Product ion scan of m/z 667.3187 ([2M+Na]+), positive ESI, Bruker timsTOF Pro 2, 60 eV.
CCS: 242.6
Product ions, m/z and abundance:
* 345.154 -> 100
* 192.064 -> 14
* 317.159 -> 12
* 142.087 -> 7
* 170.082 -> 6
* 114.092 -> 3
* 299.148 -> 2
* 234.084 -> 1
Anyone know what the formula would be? C15H22N4O4. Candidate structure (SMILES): CN(Cc1noc(C2CC2)n1)C(=O)CN1CCCCC(O)C1=O. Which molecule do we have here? N-[(5-cyclopropyl-1,2,4-oxadiazol-3-yl)methyl]-2-(3-hydroxy-2-oxoazepan-1-yl)-N-methylacetamide.
